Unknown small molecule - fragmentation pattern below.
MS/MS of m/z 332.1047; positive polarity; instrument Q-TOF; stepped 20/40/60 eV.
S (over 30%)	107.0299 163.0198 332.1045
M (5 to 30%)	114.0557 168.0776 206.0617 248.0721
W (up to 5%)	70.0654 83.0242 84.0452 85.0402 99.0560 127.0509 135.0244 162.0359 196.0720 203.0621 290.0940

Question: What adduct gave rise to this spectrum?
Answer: [M+H]+
Question: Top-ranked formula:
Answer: C16H14FN3O4
Question: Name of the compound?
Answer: 4-(5-fluoro-1-benzofuran-2-carbonyl)-2-(5-methyl-1,3,4-oxadiazol-2-yl)morpholine
Question: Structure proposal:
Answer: Cc1nnc(C2CN(C(=O)c3cc4cc(F)ccc4o3)CCO2)o1
